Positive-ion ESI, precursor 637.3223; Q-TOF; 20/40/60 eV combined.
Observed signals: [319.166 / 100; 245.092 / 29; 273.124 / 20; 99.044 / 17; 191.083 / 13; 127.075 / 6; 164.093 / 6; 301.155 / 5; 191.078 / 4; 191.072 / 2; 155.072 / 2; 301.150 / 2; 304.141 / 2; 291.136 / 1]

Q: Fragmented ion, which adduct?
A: [2M+H]+
Q: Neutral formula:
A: C17H22N2O4
Q: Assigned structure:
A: CCOC(=O)C1(C(=O)Nc2ccc3c(c2)N(C)CCO3)CCC1
